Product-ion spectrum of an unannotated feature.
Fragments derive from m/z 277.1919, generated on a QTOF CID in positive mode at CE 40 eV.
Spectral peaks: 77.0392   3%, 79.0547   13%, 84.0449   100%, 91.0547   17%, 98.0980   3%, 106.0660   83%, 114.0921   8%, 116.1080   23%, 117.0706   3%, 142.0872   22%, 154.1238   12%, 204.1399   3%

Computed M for [M+H]+: 277.1919 - 1.0073 = 276.1846
With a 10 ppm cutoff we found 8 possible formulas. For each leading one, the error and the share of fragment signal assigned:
C13H25FN2O3 -1.1 ppm, 57%
C16H24N2O2 +3.1 ppm, 99%
C13H28N2O2S -9.1 ppm, 57%
Most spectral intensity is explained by C16H24N2O2; it sits at +3.1 ppm with RDBE 6.
Interpreting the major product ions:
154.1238 C9H16NO+, loss of C7H9NO
142.0872 C7H12NO2+, loss of C9H13N
116.1080 C6H14NO+, loss of C10H11NO
114.0921 C6H12NO+, loss of C10H13NO
106.0660 C7H8N+, loss of C9H17NO2
91.0547 C7H7+, loss of C9H18N2O2; benzyl/tropylium
84.0449 C4H6NO+, loss of C12H19NO
79.0547 C6H7+, loss of C10H18N2O2
77.0392 C6H5+, loss of C10H20N2O2; phenyl
Fragmentation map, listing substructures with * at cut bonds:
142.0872 *C(=O)N1CC(C)OCC1C
116.1080 *N1CC(C)OCC1C
114.0921 *N1CC(C)OCC1C
106.0660 *C(N)c1ccccc1
Our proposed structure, CC1CN(C(=O)C(C)C(N)c2ccccc2)C(C)CO1, matches the formula C16H24N2O2.
